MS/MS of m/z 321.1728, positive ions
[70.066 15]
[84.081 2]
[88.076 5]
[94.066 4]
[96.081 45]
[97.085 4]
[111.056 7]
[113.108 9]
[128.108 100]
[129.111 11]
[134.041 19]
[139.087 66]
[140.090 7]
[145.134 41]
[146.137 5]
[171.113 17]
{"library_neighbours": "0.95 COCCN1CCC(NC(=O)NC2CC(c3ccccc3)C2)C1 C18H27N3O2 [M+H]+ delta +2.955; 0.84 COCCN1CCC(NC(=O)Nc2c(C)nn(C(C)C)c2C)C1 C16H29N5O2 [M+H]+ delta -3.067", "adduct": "[M+H]+", "candidate_formulas": "C16H21FN4O2 (+2.1 ppm), C16H24N4OS (-4.9 ppm), C14H20F4N4 (+9.7 ppm); 28 CHNOPSFCl formulas within 10 ppm", "formula": "C16H21FN4O2", "smiles": "COCCN1CCC(NC(=O)NCc2cc(C#N)ccc2F)C1", "instrument": "Bruker timsTOF Pro 2", "collision_energy": "40 eV", "ccs": "174.4"}
